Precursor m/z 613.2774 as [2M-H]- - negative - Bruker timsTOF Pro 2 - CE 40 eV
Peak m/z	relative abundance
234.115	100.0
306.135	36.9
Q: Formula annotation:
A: C16H21NO5
Q: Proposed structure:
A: COc1ccc(C(=O)N(CCC(=O)O)C2CCOCC2)cc1
